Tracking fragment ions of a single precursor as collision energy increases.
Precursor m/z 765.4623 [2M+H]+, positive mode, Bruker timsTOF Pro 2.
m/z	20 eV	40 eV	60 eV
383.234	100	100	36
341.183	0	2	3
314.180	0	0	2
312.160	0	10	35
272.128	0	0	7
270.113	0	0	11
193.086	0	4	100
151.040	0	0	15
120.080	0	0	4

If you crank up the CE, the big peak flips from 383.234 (C23H31N2O3+) to 193.086 (C11H13O3+).
1. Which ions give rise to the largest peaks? 383.234 C23H31N2O3+, 312.160 C19H22NO3+, 270.113 C16H16NO3+, 193.086 C11H13O3+, 151.040 C8H7O3+
2. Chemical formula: C23H30N2O3
3. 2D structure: COc1ccc(C(=O)Nc2cc(CN3CCCC3)ccc2C)c(OC(C)C)c1
